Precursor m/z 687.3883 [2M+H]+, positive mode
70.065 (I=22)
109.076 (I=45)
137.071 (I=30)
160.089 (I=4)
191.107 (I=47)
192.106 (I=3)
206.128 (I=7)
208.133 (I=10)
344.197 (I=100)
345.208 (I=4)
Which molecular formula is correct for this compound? C19H25N3O3. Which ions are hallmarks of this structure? 70.065 = pyrrolinium (proline/pyrrolidine immonium). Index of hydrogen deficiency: 9. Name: 1-[2-(3,4-dimethoxyphenyl)pyrrolidin-1-yl]-2-(3,5-dimethyl-1H-pyrazol-4-yl)ethan-1-one. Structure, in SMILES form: COc1ccc(C2CCCN2C(=O)Cc2c(C)n[nH]c2C)cc1OC. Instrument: Bruker timsTOF Pro 2. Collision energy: 60 eV. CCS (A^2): 255.3.
